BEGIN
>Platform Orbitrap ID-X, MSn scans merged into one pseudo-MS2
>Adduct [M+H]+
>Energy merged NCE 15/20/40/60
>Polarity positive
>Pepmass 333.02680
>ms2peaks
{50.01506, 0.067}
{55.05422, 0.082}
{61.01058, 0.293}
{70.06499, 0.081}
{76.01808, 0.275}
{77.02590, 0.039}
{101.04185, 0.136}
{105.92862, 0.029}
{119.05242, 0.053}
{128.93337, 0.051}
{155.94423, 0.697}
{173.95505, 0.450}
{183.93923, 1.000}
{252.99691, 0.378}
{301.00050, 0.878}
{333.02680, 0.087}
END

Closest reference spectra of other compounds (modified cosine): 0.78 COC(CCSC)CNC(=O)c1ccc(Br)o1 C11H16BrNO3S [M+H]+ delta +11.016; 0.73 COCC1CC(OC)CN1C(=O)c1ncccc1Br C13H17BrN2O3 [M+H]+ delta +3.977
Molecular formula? C12H17BrN2O2S
Formula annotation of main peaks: 301.00050 C11H14BrN2OS+; 252.99691 C10H10BrN2O+; 183.93923 C6H3BrNO+; 155.94423 C5H3BrN+; 101.04185 C5H9S+; 76.01808 C5H2N+; 61.01058 C2H5S+; 55.05422 C4H7+
Loss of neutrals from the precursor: CH4O (methanol) to 301.00050
Molecular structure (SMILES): Brc1cncc(C(=O)NCC(CCSC)OC)c1
